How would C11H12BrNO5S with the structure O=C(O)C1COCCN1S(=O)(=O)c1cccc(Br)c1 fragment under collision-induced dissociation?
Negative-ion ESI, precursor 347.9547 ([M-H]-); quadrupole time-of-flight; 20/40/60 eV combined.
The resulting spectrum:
> moz = 170.9446, int = 100
> moz = 218.9114, int = 63, id = C6H4BrO2S-
> moz = 78.9184, int = 45, id = Br-
> moz = 347.9546, int = 17, id = C11H11BrNO5S-
> moz = 154.9491, int = 13, id = C6H4Br-
> moz = 260.9362, int = 11
CCS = 186.0
